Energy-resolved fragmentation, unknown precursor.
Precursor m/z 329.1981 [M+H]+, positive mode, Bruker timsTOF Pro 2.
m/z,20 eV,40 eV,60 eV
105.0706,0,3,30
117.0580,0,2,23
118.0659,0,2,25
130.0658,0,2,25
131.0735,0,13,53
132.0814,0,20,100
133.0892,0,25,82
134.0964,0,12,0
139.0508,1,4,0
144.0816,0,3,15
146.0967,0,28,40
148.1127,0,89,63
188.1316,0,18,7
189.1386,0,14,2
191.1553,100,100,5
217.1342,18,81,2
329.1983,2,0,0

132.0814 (C9H10N+) becomes the base peak at high energy, while 191.1553 (C12H19N2+) holds that role at low energy.
fragments	217.1342 C13H17N2O+, 191.1553 C12H19N2+, 189.1386 C12H17N2+, 188.1316 C12H16N2+, 148.1127 C10H14N+, 146.0967 C10H12N+, 144.0816 C10H10N+, 134.0964 C9H12N+
formula	C18H24N4O2
smiles	Cc1cc(CNC(=O)N2CCN(c3cccc(C)c3C)CC2)no1
